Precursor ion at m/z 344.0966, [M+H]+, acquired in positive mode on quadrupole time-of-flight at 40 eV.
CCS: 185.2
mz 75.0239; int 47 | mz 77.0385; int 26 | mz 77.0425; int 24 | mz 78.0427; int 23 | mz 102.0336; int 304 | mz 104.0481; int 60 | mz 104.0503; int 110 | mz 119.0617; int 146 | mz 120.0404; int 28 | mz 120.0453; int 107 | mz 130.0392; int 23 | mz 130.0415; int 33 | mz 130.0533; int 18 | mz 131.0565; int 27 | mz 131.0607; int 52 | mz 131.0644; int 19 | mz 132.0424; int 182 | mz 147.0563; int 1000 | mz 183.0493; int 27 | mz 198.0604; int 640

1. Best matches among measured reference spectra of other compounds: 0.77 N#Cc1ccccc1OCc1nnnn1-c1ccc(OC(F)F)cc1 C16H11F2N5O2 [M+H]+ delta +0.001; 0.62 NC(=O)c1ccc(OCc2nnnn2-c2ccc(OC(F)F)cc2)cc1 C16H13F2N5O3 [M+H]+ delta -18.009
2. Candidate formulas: C14H17NO9 (-2.9 ppm), C16H11F2N5O2 (+3.6 ppm), C13H21ClF2NO3P (-6.5 ppm); 80 CHNOPSFCl formulas within 10 ppm
3. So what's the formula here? C16H11F2N5O2
4. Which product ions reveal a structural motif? 77.0385 = phenyl
5. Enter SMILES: N#Cc1ccc(OCc2nnnn2-c2ccc(OC(F)F)cc2)cc1
